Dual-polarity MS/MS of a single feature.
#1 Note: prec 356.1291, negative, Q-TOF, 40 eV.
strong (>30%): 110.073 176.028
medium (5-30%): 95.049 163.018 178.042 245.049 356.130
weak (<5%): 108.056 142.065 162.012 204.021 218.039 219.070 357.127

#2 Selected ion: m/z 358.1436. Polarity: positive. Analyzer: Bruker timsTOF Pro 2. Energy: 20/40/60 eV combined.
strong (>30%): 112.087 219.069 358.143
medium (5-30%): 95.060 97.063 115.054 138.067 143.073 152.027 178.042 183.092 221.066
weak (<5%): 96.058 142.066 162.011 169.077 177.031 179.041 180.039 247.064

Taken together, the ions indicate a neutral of 357.1364 from 356.1291 as [M-H]-; 357.1363 from 358.1436 as [M+H]+.
Formula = C18H20ClN5O
Fragments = from the [M+H]+ precursor, 219.069 C12H12ClN2+; 183.092 C12H11N2+; 138.067 C6H8N3O+; 112.087 C5H10N3+; 95.060 C5H7N2+
Smiles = Clc1ccc(-n2nc(C)c(CC(=O)Nc3cc(C)nn3C)c2C)cc1
